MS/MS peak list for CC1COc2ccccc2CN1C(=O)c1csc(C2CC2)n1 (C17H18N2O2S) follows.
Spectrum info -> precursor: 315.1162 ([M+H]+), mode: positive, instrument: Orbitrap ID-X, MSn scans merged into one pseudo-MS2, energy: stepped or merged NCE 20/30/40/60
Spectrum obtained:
56.9793 | 14%
59.0492 | 5%
68.0494 | 14%
79.0290 | 3%
82.9824 | 2%
83.9902 | 6%
97.0106 | 4%
123.0011 | 4%
124.0215 | 3%
141.0117 | 15%
151.0324 | 82%
170.0271 | 12%
209.0744 | 100%
315.1167 | 6%
